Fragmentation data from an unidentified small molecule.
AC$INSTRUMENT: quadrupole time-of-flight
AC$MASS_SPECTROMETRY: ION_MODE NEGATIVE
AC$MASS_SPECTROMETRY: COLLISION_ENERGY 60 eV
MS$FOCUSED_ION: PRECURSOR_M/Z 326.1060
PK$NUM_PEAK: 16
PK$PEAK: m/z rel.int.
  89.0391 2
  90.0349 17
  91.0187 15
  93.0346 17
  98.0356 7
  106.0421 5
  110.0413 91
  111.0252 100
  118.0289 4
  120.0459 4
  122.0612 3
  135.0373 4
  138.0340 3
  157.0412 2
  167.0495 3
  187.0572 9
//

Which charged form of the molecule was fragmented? [M-H]-. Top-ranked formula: C16H14FN5O2. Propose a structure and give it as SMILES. O=C(Cn1cnnn1)NCc1ccccc1Oc1ccccc1F.
